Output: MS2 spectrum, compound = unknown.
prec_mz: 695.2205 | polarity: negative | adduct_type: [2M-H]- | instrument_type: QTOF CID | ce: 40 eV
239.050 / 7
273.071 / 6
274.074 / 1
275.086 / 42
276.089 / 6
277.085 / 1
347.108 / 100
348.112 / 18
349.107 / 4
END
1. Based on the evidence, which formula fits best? C17H20N2O4S
2. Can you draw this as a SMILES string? Cc1cccc(OC(C)C(=O)NCc2cccc(S(N)(=O)=O)c2)c1
3. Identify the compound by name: 2-(3-methylphenoxy)-N-[(3-sulfamoylphenyl)methyl]propanamide
